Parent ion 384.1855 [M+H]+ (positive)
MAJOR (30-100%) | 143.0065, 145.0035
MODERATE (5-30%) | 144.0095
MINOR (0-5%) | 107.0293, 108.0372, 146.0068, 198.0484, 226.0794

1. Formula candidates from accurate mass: C21H31Cl2NO (-0.1 ppm), C19H27ClFN3O2 (+1.7 ppm), C12H29N7O3S2 (+2.3 ppm), C11H25F4N5O5 (-2.5 ppm), C22H26ClN3O (+4.7 ppm); 64 CHNOPSFCl formulas within 10 ppm
2. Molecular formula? C19H27ClFN3O2
3. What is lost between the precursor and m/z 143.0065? C12H23N3O2
4. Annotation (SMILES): Clc1cccc(F)c1CN1CCC(NCC2(C(N)=O)CCOCC2)CC1
5. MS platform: Bruker timsTOF Pro 2
6. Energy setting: 60 eV
7. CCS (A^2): 182.6
